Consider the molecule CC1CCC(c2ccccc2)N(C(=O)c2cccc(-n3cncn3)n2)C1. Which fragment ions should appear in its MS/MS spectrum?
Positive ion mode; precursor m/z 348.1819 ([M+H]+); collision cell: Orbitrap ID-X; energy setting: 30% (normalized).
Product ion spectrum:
# m/e | Rel. Int. (%)
81.0695 | 20
91.0539 | 80
105.0698 | 19
117.0696 | 100
159.1167 | 26
163.0611 | 54
174.0914 | 24
175.0610 | 12
190.0721 | 73
202.0724 | 42
321.1709 | 12
348.1816 | 64
